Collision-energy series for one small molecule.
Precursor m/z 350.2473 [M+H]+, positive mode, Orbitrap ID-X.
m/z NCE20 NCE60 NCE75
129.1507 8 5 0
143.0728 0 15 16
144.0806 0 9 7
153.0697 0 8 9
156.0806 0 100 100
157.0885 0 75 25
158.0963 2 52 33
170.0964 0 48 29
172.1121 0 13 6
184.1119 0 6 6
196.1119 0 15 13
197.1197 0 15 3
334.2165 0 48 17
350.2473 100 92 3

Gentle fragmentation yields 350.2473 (C24H32NO+) as the main ion, while stronger fragmentation makes 156.0806 (C11H10N+) the main ion.
{"fragments": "334.2165 C23H28NO+; 197.1197 C14H15N+; 196.1119 C14H14N+; 172.1121 C12H14N+; 170.0964 C12H12N+; 158.0963 C11H12N+; 157.0885 C11H11N+; 156.0806 C11H10N+", "formula": "C24H31NO", "class": "Steroids and steroid derivatives / Androstane steroids", "smiles": "C12=CCC3C(CCC4(C)C(c5cccnc5)=CCC34)C1(C)CCC(O)C2", "name": "Abiraterone"}
